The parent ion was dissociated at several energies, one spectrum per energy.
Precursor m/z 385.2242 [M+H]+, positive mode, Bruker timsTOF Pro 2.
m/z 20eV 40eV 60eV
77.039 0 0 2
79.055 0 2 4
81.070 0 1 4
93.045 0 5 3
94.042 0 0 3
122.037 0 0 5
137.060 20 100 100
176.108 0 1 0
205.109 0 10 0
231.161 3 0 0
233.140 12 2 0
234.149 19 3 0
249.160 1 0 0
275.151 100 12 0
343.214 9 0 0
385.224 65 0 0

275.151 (C14H19N4O2+) rules the low-energy spectrum, and 137.060 (C8H9O2+) rules the high-energy one.
1. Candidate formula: C21H28N4O3
2. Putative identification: N-[1-(5-ethyl-3-methylfuran-2-carbonyl)azepan-4-yl]-N-[(pyrimidin-5-yl)methyl]acetamide
3. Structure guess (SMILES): CCc1cc(C)c(C(=O)N2CCCC(N(Cc3cncnc3)C(C)=O)CC2)o1
